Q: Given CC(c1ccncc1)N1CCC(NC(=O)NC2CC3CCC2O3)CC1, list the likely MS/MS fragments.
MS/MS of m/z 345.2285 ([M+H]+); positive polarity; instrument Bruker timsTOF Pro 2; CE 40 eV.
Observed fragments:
large [>30%] at m/z 106.0657 [C7H8N+] 189.1390 [C12H17N2+] 232.1449 [C13H18N3O+].
medium [5-30%] at m/z 80.0501 [C5H6N+] 84.0813 [C5H10N+] 110.0969 [C7H12N+] 127.0870 [C6H11N2O+] 153.1025 [C8H13N2O+] 266.1866 [C14H24N3O2+].
small [<5%] at m/z 70.0656 [C4H8N+] 79.0548 [C6H7+] 94.0652 [C6H8N+] 101.1077 [C5H13N2+] 209.1290 [C11H17N2O2+] 223.1449 [C12H19N2O2+] 330.2057 [C18H26N4O2+].
CCS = 188.4
